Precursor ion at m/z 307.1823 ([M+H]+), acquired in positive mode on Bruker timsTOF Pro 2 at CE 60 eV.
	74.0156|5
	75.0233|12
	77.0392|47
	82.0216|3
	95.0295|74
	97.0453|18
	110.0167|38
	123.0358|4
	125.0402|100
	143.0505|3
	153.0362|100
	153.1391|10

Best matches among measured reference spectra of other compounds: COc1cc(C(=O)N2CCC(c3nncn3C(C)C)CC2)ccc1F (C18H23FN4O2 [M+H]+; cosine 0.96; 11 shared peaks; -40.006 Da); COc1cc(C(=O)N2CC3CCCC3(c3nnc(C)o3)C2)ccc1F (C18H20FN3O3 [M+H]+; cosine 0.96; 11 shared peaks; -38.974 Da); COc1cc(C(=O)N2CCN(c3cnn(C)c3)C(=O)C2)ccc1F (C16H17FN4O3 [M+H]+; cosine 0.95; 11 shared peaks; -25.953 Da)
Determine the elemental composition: C17H23FN2O2
Can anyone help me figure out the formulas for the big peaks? 153.0362 C8H6FO2+, 125.0402 C7H6FO+, 95.0295 C6H4F+
Double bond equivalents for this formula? 7
Compound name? 3-(4-fluoro-3-methoxybenzoyl)-3,9-diazaspiro[5.5]undecane
Molecular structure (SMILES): COc1cc(C(=O)N2CCC3(CCNCC3)CC2)ccc1F
